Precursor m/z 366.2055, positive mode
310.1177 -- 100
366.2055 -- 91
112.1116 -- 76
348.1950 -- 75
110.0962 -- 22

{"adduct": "[M+H]+", "formula": "C23H27NO3", "fragments": "348.1950 C23H26NO2+, 112.1116 C7H14N+, 110.0962 C7H12N+", "instrument": "Orbitrap ID-X", "collision_energy": "NCE 20%"}
